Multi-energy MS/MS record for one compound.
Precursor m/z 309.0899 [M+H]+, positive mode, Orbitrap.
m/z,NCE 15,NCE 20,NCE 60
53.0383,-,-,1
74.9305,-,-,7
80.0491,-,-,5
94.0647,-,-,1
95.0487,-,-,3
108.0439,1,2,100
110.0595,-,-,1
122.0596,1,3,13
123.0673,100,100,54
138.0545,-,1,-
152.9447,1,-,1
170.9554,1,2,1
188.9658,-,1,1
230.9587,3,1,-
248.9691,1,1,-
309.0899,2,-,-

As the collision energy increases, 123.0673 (C7H9NO+) gives way to 108.0439 (C6H6NO+) as the dominant ion.
{"formula": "C14H16N2O4S", "smiles": "COc1ccc(NS(=O)(=O)c2cc(N)ccc2OC)cc1"}
